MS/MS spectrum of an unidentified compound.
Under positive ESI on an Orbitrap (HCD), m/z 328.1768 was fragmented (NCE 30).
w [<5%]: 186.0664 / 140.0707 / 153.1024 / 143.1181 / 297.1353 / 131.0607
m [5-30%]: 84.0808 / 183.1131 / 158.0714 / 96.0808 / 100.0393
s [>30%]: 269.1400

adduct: [M+H]+
formula: C17H21N5O2
groups: amide, benzene ring, piperidine
smiles: CNC(=O)C1CCCCN1C(=O)Cn1cnc(-c2ccccc2)n1
